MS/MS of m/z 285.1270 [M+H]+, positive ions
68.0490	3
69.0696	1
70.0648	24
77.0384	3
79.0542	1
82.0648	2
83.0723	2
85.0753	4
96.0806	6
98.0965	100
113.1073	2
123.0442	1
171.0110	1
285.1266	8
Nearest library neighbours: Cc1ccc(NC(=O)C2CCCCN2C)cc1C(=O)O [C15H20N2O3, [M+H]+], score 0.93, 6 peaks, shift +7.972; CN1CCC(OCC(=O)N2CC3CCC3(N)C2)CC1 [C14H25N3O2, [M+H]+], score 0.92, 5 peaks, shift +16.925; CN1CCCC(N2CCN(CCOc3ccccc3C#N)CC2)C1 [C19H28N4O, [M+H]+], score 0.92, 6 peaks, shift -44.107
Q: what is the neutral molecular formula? C13H20N2O3S
Which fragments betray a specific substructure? 77.0384 = phenyl
What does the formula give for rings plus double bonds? 5
Predicted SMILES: COc1ccccc1S(=O)(=O)NC1CCN(C)CC1
Which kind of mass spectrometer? Bruker timsTOF Pro 2
Which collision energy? 40 eV
CCS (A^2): 161.7
